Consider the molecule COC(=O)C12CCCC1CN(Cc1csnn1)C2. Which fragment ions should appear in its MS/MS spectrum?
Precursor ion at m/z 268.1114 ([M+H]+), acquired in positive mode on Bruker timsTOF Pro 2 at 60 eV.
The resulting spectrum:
# intense [30-100%]
70.9954, 79.0543, 81.0703, 77.0387, 110.0968, 91.0547
# moderate [5-30%]
80.0497, 93.0702, 108.0813, 182.1185, 94.0650, 67.0539
Ion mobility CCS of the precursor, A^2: 157.5
